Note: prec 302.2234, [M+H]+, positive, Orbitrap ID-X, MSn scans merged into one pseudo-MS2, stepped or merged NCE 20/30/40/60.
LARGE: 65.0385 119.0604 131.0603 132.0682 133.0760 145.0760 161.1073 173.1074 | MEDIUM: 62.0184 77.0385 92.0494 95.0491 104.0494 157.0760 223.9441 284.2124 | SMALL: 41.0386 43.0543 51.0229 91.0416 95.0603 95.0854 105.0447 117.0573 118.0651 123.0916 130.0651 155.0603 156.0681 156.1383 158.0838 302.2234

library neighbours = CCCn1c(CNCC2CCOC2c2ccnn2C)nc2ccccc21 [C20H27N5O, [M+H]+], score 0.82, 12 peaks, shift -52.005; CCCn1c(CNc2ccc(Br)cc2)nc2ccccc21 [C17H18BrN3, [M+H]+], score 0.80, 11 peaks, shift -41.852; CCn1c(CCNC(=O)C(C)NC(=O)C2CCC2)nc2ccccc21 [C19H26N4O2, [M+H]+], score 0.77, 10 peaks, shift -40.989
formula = C18H27N3O
fragments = 173.1074 C11H13N2+; 161.1073 C10H13N2+; 145.0760 C9H9N2+; 132.0682 C8H8N2+; 119.0604 C7H7N2+
groups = alcohol, secondary amine, benzene ring, imidazole
smiles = CCCn1c(CNCC2(O)CCCCC2)nc2ccccc21
